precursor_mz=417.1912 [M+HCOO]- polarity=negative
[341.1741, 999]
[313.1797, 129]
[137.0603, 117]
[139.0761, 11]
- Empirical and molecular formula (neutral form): C22H28O5
- What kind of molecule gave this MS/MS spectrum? Steroids and steroid derivatives / Hydroxysteroids
- Proposed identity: meprednisone
- Give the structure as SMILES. C12(C)C=CC(=O)C=C1CCC1C2C(=O)CC2(C)C1CC(C)C2(O)C(=O)CO
- Which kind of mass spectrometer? Orbitrap ID-X
- Energy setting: NCE 20
